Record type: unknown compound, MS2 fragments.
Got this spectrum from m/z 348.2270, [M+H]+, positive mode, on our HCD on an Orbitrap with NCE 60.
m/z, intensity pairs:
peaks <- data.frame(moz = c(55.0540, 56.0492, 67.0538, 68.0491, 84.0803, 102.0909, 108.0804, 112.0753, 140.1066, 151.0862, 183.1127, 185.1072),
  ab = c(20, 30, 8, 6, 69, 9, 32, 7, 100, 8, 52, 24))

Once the [M+H]+ adduct is accounted for, M = 348.2270 - 1.0073 = 347.2197 Da.
Entry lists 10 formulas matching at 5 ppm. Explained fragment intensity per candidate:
C13H30N7O2P -0.4 ppm, 93%
C12H26FN9O2 +1.1 ppm, 93%
C19H29N3O3 -3.4 ppm, 100%
Record: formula C19H29N3O3; mass accuracy -3.4 ppm; RDBE 7; chosen by fragment support.
How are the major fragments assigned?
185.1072 C12H13N2+, loss of C7H17NO3
183.1127 C9H15N2O2+, loss of C10H15NO
140.1066 C8H14NO+, loss of C11H16N2O2
108.0804 C7H10N+, loss of C12H20N2O3
102.0909 C5H12NO+, loss of C14H18N2O2
84.0803 C5H10N+, loss of C14H20N2O3; tetrahydropyridinium (piperidine type)
67.0538 C5H7+, loss of C14H23N3O3
56.0492 C3H6N+, loss of C16H24N2O3
55.0540 C4H7+, loss of C15H23N3O3
Answer: C19H29N3O3, CCOc1ccccc1NC(=O)N1CCC(N2CCC(OC)C2)CC1
